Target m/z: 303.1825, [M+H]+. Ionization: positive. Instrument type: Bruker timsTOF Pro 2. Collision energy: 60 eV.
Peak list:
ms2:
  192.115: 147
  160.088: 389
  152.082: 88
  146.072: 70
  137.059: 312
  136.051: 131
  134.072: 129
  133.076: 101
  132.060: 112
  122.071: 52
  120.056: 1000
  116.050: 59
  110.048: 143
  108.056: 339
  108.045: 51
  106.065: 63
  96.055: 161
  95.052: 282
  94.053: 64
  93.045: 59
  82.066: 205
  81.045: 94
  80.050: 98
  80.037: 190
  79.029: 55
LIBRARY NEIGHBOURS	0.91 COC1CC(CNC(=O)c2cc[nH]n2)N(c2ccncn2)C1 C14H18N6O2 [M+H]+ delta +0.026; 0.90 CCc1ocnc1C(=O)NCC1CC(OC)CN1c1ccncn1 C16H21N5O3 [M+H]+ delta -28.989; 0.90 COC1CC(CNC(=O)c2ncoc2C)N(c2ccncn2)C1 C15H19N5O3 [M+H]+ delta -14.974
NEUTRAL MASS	302.1743
CANDIDATE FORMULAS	C11H25F3N4S (+0.1 ppm), C16H22N4O2 (+3.1 ppm), C13H26ClF3N2 (+5.2 ppm), C13H23F5N2 (-9.7 ppm); 17 CHNOPSFCl formulas within 10 ppm
FORMULA	C16H22N4O2
PRECURSOR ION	C16H23N4O2+
FRAGMENTS	160.088 C9H10N3+, 137.059 C8H9O2+, 120.056 C6H6N3+, 108.056 C5H6N3+, 82.066 C5H8N+
SMILES	COC1CC(CNC(=O)C=C2CCC2)N(c2ccncn2)C1
